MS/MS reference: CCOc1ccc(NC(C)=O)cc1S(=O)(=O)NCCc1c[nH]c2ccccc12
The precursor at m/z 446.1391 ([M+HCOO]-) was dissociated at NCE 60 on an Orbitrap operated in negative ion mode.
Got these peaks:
229.0271 1.00
212.9960 0.87
163.0500 0.64
228.0196 0.48
187.0167 0.32
121.0525 0.32
186.0090 0.20
211.0174 0.15 = C8H7N2O3S-
215.0479 0.15
257.0586 0.11
